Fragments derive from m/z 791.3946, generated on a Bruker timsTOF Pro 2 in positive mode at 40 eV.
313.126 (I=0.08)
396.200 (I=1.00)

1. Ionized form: [2M+H]+
2. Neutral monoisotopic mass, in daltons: 395.1933
3. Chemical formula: C19H24F3N5O
4. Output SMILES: C1CC(N(C)C(=O)Cc2c(C)nn(-c3ccc(C(F)(F)F)cn3)c2C)CCN1
